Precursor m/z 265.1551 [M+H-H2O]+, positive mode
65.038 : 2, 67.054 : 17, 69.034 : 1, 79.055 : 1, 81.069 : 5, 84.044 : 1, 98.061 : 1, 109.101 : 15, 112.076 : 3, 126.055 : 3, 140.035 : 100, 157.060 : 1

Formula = C14H22N2O4
Groups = amide, alcohol, methoxy
Smiles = COCc1cc(C(=O)NCC(O)C2CCCCC2)no1
Instrument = Bruker timsTOF Pro 2
Collision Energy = 40 eV
Ccs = 162.2
